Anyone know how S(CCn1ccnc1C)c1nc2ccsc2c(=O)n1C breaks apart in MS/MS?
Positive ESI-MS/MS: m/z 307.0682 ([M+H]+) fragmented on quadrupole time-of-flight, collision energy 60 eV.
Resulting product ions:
80.0497 [9]
83.0604 [6]
93.0450 [12]
95.9905 [29]
97.0109 [12]
100.0217 [8]
111.0015 [15]
123.0142 [8]
124.0213 [7]
137.0172 [11]
152.0169 [13]
165.0125 [100]
